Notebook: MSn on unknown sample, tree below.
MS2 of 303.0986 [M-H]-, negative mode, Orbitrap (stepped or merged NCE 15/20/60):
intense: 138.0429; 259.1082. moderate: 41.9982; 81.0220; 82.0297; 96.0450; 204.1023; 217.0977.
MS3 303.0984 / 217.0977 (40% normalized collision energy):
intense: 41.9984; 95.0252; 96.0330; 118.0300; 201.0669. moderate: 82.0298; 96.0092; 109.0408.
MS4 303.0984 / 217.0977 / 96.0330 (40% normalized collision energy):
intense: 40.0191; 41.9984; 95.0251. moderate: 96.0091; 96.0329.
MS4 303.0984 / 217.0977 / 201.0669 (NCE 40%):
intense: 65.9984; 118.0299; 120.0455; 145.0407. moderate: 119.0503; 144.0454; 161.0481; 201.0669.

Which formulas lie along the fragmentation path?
C15H15N2O5-, minus C3H2O3 gives C12H13N2O2-, minus C8H9O gives C4H4N2O-
C15H15N2O5-, minus C3H2O3 gives C12H13N2O2-, minus CH4 gives C11H9N2O2-
1. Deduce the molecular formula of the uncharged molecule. C15H16N2O5
2. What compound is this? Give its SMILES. COc1ccc(C(NC(=O)Cc2cc(C)on2)C(=O)O)cc1
